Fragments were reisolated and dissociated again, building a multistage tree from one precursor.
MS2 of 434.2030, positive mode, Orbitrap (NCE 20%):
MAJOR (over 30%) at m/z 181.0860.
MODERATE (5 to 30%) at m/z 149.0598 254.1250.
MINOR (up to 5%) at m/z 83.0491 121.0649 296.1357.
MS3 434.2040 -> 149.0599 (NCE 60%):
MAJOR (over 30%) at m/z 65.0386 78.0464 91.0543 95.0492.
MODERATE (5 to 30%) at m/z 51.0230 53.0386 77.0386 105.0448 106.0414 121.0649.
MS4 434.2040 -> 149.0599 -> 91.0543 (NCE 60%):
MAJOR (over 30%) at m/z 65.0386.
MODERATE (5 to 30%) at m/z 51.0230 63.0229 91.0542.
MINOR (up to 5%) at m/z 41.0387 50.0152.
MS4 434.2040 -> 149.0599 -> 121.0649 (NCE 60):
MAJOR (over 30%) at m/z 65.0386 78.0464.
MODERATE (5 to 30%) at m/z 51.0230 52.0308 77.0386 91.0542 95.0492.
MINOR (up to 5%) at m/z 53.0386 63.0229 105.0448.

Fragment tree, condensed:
C20H28N5O6+ -(C11H19N5O4)-> C9H9O2+ -(C2H2O2)-> C7H7+
C20H28N5O6+ -(C11H19N5O4)-> C9H9O2+ -(CO)-> C8H9O+
{"adduct": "[M+H]+", "formula": "C20H27N5O6", "smiles": "COCCn1c(NC(CO)c2ccc(OC)c(OC)c2)nc2c1c(=O)n(C)c(=O)n2C", "name": "Sdz mks 492"}
